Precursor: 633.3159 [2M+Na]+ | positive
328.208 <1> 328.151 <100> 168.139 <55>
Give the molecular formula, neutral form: C17H23NO4
Elemental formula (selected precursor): C34H46N2NaO8+
Determine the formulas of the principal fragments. 328.151 C17H23NNaO4+, 168.139 C10H18NO+
Total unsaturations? 7
Structure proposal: O=C(O)c1ccccc1OCCN1CCOC2CCCCC21
MS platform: Bruker timsTOF Pro 2
Collision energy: 20/40/60 eV combined
CCS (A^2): 238.2
